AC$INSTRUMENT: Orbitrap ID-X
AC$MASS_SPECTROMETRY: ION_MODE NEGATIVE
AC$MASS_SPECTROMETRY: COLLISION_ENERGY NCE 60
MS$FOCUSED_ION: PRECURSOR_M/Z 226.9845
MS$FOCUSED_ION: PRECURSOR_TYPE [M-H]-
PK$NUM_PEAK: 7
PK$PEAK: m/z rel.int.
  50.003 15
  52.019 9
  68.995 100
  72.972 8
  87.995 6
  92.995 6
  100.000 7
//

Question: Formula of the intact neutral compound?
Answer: C6H4ClF3N2O2
Question: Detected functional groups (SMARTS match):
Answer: carboxylic acid, pyrazole, trifluoromethyl, aryl chloride
Question: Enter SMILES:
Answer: Cn1nc(C(=O)O)c(Cl)c1C(F)(F)F
